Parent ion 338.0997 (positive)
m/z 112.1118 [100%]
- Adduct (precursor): [M+H]+
- Candidate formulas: C7H21ClFN7OS2 (+0.8 ppm), C8H21Cl2N5O5 (+1.3 ppm), C15H19N3O2S2 (+1.6 ppm), C12H15ClF3N5O (+2.1 ppm), C11H20Cl2F3N3O (-3.3 ppm); 43 CHNOPSFCl formulas within 5 ppm
- Determine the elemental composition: C15H19N3O2S2
- Fragment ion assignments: 112.1118 C7H14N+
- Which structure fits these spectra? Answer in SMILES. CC1CCN(Cc2nnc(SCC(=O)c3cccs3)o2)CC1
- Instrument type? Orbitrap ID-X
- Collision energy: NCE 30%
